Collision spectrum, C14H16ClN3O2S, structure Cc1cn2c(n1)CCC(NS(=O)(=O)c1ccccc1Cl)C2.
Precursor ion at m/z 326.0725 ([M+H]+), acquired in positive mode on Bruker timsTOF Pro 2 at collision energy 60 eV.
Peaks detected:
96.068(100) = C5H8N2+
109.076(96) = C6H9N2+
123.092(85) = C7H11N2+
121.077(34) = C7H9N2+
122.072(32) = C6H8N3+
95.061(31) = C5H7N2+
135.092(23) = C8H11N2+
81.045(20) = C4H5N2+
CCS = 171.0
